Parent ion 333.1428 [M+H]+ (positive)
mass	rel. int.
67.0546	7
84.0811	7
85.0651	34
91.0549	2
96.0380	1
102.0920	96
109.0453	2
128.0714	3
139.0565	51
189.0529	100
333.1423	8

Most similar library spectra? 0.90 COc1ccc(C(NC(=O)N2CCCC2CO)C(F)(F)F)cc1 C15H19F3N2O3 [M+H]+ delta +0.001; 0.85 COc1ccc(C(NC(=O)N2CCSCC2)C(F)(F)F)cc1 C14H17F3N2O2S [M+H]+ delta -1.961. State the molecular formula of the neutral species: C15H19F3N2O3. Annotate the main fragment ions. 189.0529 C9H8F3O+; 102.0920 C5H12NO+; 85.0651 C5H9O+; 84.0811 C5H10N+; 67.0546 C5H7+. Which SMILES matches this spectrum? C1CCC(CNC(=O)NC(c2ccc(OC)cc2)C(F)(F)F)O1. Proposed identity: 3-[(oxolan-2-yl)methyl]-1-[2,2,2-trifluoro-1-(4-methoxyphenyl)ethyl]urea. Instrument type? Bruker timsTOF Pro 2. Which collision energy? stepped 20/40/60 eV. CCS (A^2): 172.5.
